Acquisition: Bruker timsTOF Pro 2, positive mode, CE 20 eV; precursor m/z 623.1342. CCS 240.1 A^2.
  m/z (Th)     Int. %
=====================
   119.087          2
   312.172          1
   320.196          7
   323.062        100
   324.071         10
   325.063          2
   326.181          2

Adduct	[2M+Na]+
Formula	C16H13FN2OS
Smiles	c1nc2ccc(C(=O)N(C)Cc3cccc(F)c3)cc2s1
